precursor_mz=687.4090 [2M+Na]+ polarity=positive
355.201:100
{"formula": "C19H28N2O3", "instrument": "Bruker timsTOF Pro 2", "collision_energy": "stepped 20/40/60 eV", "ccs": "270.8"}
